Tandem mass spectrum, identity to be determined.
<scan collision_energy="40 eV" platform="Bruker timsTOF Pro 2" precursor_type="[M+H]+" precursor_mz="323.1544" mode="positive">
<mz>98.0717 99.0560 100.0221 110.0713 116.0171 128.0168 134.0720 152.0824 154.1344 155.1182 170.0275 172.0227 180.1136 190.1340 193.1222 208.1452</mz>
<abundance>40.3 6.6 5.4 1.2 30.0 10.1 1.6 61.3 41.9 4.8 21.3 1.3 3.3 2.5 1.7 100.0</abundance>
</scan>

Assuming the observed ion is [M+H]+, M is 323.1544 - 1.0073 = 322.1471 Da.
39 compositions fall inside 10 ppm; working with C15H22N4O2S (+2.4 ppm; RDBE 7).
Explaining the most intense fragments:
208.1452 C11H18N3O+, loss of C4H5NOS
170.0275 C7H8NO2S+, loss of C8H15N3
154.1344 C8H16N3+, loss of C7H7NO2S
152.0824 C7H10N3O+, loss of C8H13NOS
128.0168 C5H6NOS+, loss of C10H17N3O
116.0171 C4H6NOS+, loss of C11H17N3O
98.0717 C4H8N3+, loss of C11H15NO2S
Compound: N-(3-tert-butyl-1-methyl-1H-pyrazol-5-yl)-3-(4-methyl-2-oxo-2,3-dihydro-1,3-thiazol-3-yl)propanamide. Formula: C15H22N4O2S. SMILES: Cc1csc(=O)n1CCC(=O)Nc1cc(C(C)(C)C)nn1C.
